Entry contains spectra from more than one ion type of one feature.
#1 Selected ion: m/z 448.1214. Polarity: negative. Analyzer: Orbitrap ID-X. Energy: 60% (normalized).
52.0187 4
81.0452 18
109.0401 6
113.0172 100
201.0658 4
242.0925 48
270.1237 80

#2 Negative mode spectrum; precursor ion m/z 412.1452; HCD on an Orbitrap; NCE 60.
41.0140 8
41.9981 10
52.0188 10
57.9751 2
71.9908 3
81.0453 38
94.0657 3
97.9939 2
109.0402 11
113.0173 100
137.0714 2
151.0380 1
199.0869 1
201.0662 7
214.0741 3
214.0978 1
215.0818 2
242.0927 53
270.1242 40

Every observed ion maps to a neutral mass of 413.1520 from 448.1214 as [M+Cl]-; 413.1525 from 412.1452 as [M-H]-.
FORMULA	C20H23N5O3S
FRAGMENTS	from the [M-H]- precursor, 270.1242 C15H16N3O2-; 242.0927 C13H12N3O2-; 113.0173 C4H5N2S-; 109.0402 C5H5N2O-; 81.0453 C4H5N2-
SMILES	Cc1csc(NC(=O)CN2CCC3(CC2)NC(=O)N(Cc2ccccc2)C3=O)n1
